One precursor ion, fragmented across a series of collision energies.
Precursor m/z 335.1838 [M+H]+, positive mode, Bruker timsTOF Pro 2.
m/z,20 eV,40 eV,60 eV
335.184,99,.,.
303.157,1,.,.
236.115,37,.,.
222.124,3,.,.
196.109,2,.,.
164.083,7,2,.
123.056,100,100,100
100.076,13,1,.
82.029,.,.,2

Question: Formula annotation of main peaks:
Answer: 123.056 C6H7N2O+, 100.076 C5H10NO+
Question: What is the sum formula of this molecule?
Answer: C15H22N6O3
Question: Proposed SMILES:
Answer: CCn1c(C2CC(OC)CN2C(=O)c2cn(C)nc2C)n[nH]c1=O
